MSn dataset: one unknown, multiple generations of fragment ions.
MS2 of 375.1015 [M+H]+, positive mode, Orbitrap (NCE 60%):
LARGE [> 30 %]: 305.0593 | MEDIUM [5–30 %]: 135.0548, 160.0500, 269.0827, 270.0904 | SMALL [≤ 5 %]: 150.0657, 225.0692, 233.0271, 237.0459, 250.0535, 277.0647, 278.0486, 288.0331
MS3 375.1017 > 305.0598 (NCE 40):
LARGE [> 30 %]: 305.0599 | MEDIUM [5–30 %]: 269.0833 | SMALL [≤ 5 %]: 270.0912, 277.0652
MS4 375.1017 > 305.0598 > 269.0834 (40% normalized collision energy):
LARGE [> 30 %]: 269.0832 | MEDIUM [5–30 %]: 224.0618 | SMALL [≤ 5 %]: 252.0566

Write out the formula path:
C18H17ClFN4O2+ -(C4H6O)-> C14H11ClFN4O+ -(ClH)-> C14H10FN4O+
Formula	C18H16ClFN4O2
Smiles	n1cnc(Nc2ccc(F)c(Cl)c2)c2cc(N)c(OC3CCOC3)cc12
